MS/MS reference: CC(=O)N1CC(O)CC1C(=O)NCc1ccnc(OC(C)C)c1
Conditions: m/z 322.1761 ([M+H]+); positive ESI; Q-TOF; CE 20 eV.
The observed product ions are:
86.0615/0.09 C4H8NO+,125.0719/0.05 C6H9N2O+,128.0715/0.65 C6H10NO2+,156.0662/0.43 C7H10NO3+,238.1194/0.08 C11H16N3O3+,280.1297/1.00 C13H18N3O4+,322.1773/0.17 C16H24N3O4+
